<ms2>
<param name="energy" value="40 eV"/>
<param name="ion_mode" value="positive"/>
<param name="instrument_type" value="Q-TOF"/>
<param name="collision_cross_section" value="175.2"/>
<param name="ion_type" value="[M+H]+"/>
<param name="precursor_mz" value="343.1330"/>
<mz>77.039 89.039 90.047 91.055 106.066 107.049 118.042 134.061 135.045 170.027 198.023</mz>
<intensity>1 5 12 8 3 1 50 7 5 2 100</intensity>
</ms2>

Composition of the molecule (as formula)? C15H22N2O5S. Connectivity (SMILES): COCC1CN(C(=O)c2cccc(CS(N)(=O)=O)c2)CC(C)O1. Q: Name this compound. {3-[2-(methoxymethyl)-6-methylmorpholine-4-carbonyl]phenyl}methanesulfonamide.
